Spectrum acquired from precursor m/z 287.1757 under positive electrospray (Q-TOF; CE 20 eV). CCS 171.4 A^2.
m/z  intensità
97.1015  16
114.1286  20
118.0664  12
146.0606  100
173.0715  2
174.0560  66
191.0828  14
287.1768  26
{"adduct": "[M+H-H2O]+", "fragments": "191.0828 C10H11N2O2+; 174.0560 C10H8NO2+; 146.0606 C9H8NO+; 118.0664 C8H8N+", "formula": "C17H24N2O3", "rdbe": "7", "smiles": "O=C(COCC1CC1)NCc1ccnc(OC2CCCC2)c1"}
